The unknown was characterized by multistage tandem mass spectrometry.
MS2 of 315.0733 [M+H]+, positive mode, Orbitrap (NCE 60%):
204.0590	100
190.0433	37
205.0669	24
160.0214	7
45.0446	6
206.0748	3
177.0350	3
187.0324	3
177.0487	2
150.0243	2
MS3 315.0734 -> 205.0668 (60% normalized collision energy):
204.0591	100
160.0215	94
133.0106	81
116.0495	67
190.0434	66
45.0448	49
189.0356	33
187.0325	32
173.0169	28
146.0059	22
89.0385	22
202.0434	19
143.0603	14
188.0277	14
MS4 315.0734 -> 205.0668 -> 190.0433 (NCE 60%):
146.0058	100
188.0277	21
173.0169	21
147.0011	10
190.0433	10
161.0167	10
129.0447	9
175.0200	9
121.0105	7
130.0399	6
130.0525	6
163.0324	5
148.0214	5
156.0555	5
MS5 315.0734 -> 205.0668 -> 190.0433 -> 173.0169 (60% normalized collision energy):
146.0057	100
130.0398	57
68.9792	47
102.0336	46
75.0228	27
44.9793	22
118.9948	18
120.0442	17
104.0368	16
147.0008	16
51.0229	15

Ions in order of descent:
C15H15N4S2+ -(C5H4NS)-> C10H11N3S+ -(CH3)-> C9H8N3S+ -(H3N)-> C9H5N2S+
Formula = C15H14N4S2
Smiles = C(=NNc1ncnc2sc3c(c12)CCCC3)c1cccs1
